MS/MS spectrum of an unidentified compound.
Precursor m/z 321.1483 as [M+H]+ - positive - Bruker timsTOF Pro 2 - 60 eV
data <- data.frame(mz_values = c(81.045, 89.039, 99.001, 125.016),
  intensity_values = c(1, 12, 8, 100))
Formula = C16H21ClN4O
Groups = amide; tertiary amine; benzene ring; pyrazole; aryl chloride
Smiles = O=C(Cn1cccn1)N(CCN(C)C)Cc1ccc(Cl)cc1
